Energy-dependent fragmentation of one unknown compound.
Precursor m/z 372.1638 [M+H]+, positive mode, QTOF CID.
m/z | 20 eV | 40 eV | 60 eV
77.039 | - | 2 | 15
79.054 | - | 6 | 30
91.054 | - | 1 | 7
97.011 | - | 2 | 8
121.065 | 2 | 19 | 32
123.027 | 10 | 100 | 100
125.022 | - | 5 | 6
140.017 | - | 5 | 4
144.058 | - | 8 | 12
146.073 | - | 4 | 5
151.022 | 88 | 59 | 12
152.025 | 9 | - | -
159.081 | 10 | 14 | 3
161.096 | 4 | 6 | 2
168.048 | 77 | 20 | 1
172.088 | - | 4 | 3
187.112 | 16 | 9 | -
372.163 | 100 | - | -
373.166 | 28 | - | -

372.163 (C21H26NO3S+) is most intense at low collision energy but is overtaken by 123.027 (C7H7S+) at high collision energy.
Q: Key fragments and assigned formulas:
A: 187.112 C13H15O+; 168.048 C8H10NOS+; 159.081 C11H11O+; 151.022 C8H7OS+; 144.058 C10H8O+; 123.027 C7H7S+; 121.065 C8H9O+; 79.054 C6H7+
Q: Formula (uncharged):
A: C21H25NO3S
Q: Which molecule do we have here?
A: 3-cyclopropyl-N-{[4-(4-methoxyphenyl)oxan-4-yl]methyl}thiophene-2-carboxamide
Q: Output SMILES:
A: COc1ccc(C2(CNC(=O)c3sccc3C3CC3)CCOCC2)cc1
